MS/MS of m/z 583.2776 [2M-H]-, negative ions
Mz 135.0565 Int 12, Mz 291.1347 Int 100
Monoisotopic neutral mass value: 292.1423. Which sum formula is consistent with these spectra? C15H20N2O4. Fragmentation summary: 291.1347 C15H19N2O4-; 135.0565 C7H7N2O-. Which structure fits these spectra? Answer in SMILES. Cc1ccc(C(=O)NCC(C(=O)O)C2CCOCC2)cn1. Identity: 3-[(6-methylpyridin-3-yl)formamido]-2-(oxan-4-yl)propanoic acid. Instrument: Bruker timsTOF Pro 2. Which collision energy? stepped 20/40/60 eV. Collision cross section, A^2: 231.1.
